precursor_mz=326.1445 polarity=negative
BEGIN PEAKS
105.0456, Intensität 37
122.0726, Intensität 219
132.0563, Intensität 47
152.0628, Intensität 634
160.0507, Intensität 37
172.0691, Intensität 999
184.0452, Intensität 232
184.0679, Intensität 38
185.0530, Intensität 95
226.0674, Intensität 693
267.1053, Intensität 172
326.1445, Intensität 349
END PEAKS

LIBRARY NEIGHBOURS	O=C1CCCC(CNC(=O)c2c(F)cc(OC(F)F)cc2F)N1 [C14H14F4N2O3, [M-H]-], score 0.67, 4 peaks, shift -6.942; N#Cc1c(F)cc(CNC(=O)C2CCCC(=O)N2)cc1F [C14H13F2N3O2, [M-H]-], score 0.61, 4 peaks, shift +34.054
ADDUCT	[M-H]-
FORMULA	C14H19F2N5O2
GROUPS	amide, pyrazole
SMILES	CC(=O)NC(C)(C)c1noc(Cc2c(C)nn(C(F)F)c2C)n1
INSTRUMENT	Bruker timsTOF Pro 2
COLLISION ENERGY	20 eV
CCS	177.1
